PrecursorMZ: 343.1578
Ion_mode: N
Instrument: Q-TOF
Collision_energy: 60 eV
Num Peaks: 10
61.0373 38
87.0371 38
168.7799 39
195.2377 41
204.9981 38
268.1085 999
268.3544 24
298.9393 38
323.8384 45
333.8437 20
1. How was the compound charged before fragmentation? [M-H]-
2. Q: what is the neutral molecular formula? C18H21FN4O2
3. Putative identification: 4-(2-fluorophenyl)-N-{[(1S,2S,4R)-2-hydroxy-4-(4H-1,2,4-triazol-3-yl)cyclopentyl]methyl}but-3-enamide
4. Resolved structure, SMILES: O=C(CC=Cc1ccccc1F)NCC1CC(c2nnc[nH]2)CC1O
